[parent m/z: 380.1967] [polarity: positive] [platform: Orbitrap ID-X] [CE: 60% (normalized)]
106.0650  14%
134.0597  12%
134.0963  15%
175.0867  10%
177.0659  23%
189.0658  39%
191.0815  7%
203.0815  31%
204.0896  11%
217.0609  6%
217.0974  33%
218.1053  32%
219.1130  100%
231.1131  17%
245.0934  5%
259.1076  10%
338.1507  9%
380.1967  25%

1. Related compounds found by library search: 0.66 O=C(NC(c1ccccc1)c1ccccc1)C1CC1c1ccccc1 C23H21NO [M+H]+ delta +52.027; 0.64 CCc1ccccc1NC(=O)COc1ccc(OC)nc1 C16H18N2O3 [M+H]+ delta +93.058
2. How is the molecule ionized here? [M+H]+
3. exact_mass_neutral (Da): 379.1896
4. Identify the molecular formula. C22H25N3O3
5. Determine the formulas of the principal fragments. 231.1131 C13H15N2O2+, 219.1130 C12H15N2O2+, 218.1053 C12H14N2O2+, 217.0974 C12H13N2O2+, 203.0815 C11H11N2O2+, 189.0658 C10H9N2O2+, 177.0659 C9H9N2O2+, 134.0963 C9H12N+
6. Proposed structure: CCc1ccc(NC(=O)Cn2c(C(C)C)nc3cc4c(cc32)OCCO4)cc1
